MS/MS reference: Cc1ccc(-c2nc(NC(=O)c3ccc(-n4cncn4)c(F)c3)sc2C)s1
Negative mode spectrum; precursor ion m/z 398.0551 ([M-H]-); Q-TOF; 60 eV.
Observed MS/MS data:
minor:
167.035	159.037	98.003
intermediate:
140.026	134.041
dominant:
230.049	187.044	162.047	142.041	115.030
